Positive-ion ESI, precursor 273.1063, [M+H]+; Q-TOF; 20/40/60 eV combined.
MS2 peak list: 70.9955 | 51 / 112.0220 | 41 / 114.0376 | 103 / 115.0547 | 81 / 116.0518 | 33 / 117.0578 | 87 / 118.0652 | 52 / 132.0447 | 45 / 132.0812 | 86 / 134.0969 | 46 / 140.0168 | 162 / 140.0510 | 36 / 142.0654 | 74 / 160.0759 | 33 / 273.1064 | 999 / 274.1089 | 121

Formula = C15H16N2OS
Smiles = Cc1nc(C)c(C(=O)N2c3ccccc3CC2C)s1
Name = 1-(2,4-dimethyl-1,3-thiazole-5-carbonyl)-2-methyl-2,3-dihydro-1H-indole
